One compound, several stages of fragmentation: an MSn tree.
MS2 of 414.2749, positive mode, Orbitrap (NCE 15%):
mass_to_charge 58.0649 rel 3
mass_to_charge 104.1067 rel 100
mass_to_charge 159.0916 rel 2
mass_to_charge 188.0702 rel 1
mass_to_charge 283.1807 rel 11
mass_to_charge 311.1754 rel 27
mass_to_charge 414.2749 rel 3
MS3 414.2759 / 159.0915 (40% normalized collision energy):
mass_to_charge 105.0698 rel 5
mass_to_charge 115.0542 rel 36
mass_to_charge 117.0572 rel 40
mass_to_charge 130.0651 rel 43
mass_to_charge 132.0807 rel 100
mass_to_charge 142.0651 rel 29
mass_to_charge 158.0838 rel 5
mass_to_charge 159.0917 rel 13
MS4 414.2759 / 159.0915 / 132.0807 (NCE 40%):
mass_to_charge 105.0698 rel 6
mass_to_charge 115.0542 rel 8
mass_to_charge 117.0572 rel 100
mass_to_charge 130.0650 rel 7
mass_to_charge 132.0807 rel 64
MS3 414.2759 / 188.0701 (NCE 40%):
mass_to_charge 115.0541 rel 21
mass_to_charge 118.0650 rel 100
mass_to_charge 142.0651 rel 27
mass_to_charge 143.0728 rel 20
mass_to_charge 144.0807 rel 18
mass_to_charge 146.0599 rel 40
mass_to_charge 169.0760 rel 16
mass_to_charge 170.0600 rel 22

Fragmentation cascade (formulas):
C24H36N3O3+, minus C14H25NO3 gives C10H11N2+, minus CHN gives C9H10N+
adduct: [M+H]+
formula: C24H35N3O3
smiles: C1(C(=O)NC(Cc2c[nH]c3ccccc23)C(=O)NCCCOCC)CCC(C)CC1
name: N-(3-ETHOXYPROPYL)-3-(1H-INDOL-3-YL)-2-[(4-METHYLCYCLOHEXYL)FORMAMIDO]PROPANAMIDE
